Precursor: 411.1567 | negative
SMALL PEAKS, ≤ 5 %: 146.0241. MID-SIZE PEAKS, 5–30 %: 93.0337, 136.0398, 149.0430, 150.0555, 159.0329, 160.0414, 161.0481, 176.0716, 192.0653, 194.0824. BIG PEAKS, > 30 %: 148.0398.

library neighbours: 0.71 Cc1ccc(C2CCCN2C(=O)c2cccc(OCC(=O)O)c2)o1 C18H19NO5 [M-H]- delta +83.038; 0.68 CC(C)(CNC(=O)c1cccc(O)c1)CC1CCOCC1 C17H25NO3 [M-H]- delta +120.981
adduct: [M+HCOO]-
formula: C21H22N2O4
fragments: 194.0824 C10H12NO3-; 192.0653 C10H10NO3-; 176.0716 C10H10NO2-; 161.0481 C9H7NO2-; 150.0555 C8H8NO2-; 148.0398 C8H6NO2-; 136.0398 C7H6NO2-; 93.0337 C6H5O-
smiles: Cc1ccccc1-c1cnc(COc2cccc(C(=O)NCC(C)O)c2)o1
name: N-(2-hydroxypropyl)-3-{[5-(2-methylphenyl)-1,3-oxazol-2-yl]methoxy}benzamide
instrument: Bruker timsTOF Pro 2
collision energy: 60 eV
ccs: 210.0
